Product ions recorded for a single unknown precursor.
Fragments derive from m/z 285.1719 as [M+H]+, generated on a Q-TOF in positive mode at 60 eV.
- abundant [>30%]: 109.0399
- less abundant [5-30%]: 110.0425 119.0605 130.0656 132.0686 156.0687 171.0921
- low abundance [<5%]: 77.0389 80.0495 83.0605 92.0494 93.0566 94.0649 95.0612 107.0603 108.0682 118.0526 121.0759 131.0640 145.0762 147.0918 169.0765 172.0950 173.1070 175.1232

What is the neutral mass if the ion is [M+H]+? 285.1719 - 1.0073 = 284.1646 Da.
Entry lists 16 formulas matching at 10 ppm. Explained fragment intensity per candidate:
C13H21FN4O2 -0.8 ppm, 71%
C14H25N2O2P -2.6 ppm, 67%
C16H20N4O +3.2 ppm, 90%
C13H24N4OS -8.7 ppm, 68%
Most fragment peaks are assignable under C16H20N4O, so it is kept (+3.2 ppm, RDBE 9).
Assigned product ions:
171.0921 C11H11N2+, loss of C5H10N2O
132.0686 C8H8N2+, loss of C8H13N2O
130.0656 C9H8N+, loss of C7H13N3O
119.0605 C7H7N2+, loss of C9H14N2O
109.0399 C5H5N2O+, loss of C11H16N2
Best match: 3-methyl-N-[2-(piperidin-1-yl)phenyl]-1H-pyrazole-5-carboxamide (C16H20N4O), SMILES Cc1cc(C(=O)Nc2ccccc2N2CCCCC2)[nH]n1
